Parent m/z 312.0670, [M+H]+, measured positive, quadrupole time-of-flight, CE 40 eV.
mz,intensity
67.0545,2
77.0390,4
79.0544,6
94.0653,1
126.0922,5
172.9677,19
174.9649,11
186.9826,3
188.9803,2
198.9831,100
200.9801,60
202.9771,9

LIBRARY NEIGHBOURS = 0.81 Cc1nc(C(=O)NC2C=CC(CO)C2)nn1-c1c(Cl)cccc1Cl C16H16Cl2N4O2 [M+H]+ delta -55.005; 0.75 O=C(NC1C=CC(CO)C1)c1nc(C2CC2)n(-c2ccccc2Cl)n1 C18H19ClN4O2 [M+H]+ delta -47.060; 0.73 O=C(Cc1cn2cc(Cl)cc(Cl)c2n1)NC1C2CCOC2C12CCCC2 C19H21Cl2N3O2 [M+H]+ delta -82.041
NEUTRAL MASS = 311.0592
FORMULA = C14H15Cl2N3O
PRECURSOR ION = C14H16Cl2N3O+
NAME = [(1R,5S,6R)-3-({6,8-dichloroimidazo[1,2-a]pyridin-2-yl}methyl)-3-azabicyclo[3.1.0]hexan-6-yl]methanol
SMILES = OCC1C2CN(Cc3cn4cc(Cl)cc(Cl)c4n3)CC12
